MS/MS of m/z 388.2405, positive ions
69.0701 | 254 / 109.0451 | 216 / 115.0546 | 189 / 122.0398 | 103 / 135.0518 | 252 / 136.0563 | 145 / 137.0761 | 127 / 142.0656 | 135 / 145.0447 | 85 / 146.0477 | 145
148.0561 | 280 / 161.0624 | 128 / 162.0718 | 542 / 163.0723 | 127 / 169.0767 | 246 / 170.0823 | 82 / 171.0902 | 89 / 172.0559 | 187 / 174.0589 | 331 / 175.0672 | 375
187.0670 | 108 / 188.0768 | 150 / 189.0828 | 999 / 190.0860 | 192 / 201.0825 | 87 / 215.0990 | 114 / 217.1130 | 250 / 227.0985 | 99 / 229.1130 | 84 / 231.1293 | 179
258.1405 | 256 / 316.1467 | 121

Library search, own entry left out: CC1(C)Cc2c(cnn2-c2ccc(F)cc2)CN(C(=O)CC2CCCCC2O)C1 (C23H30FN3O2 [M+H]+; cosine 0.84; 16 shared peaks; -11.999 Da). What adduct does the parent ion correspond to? [M+H]+. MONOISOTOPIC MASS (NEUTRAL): 387.2322. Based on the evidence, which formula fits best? C22H30FN3O2. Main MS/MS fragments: 189.0828 C11H10FN2+, 175.0672 C10H8FN2+, 174.0589 C10H7FN2+. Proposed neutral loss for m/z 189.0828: C11H21NO2. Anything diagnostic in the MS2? 109.0451 = fluorobenzyl. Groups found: amide; methoxy; benzene ring; pyrazole; aryl fluoride. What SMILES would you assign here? COC(CC(C)C)C(=O)N1Cc2cnn(-c3ccccc3F)c2CC(C)(C)C1. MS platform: Bruker timsTOF Pro 2. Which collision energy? 60 eV. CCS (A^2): 195.3.
